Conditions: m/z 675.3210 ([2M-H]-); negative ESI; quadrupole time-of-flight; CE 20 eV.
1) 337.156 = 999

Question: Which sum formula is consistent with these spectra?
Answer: C20H22N2O3
Question: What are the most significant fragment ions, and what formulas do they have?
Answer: 337.156 C20H21N2O3-
